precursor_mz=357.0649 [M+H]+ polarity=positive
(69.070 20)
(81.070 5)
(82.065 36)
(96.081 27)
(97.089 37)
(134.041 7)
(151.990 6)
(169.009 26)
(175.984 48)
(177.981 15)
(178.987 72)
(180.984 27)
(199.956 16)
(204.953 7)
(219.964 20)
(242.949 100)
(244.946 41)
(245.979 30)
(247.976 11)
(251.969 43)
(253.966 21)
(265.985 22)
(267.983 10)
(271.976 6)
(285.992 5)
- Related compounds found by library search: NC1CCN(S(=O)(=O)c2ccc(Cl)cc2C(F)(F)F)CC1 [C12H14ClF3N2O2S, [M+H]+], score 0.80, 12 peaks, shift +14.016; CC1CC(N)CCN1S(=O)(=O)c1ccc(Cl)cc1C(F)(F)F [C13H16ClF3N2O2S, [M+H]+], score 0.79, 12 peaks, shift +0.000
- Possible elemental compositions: C13H16ClF3N2O2S (+0.9 ppm), C16H18ClFN2S2 (-2.2 ppm), C17H13FN4S2 (+3.0 ppm), C12H21Cl2F3O2S (-4.3 ppm), C12H20O8S2 (-6.6 ppm); 143 CHNOPSFCl formulas within 10 ppm
- What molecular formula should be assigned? C13H16ClF3N2O2S
- Propose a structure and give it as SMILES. C1CN(S(=O)(=O)c2c(Cl)cccc2C(F)(F)F)C(C)CC1N
- Which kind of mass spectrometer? Bruker timsTOF Pro 2
- Which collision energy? 40 eV
- CCS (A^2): 168.9
